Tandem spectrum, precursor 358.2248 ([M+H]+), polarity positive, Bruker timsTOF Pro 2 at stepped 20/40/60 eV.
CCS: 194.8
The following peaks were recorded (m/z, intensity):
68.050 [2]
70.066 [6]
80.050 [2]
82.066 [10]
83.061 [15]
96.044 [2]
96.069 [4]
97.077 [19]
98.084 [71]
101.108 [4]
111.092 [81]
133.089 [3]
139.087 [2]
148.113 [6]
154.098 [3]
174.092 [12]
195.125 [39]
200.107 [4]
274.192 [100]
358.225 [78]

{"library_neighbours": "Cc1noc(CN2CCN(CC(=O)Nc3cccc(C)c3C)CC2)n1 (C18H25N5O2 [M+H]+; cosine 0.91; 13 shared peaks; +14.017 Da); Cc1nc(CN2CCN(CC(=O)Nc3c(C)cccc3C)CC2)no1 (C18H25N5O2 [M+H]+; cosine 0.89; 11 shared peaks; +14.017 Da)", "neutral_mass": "357.2165", "formula": "C19H27N5O2", "rdbe": "9", "smiles": "c1(CN2CCN(CC(=O)Nc3ccccc3C(C)C)CC2)nc(C)no1"}
